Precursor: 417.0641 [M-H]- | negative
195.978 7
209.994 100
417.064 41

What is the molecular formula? C18H15ClF4N2O3. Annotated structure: O=C(Cn1cc(C(F)(F)F)cc(Cl)c1=O)NC1CCCOc2ccc(F)cc21. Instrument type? Bruker timsTOF Pro 2. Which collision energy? stepped 20/40/60 eV. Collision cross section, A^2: 211.3.
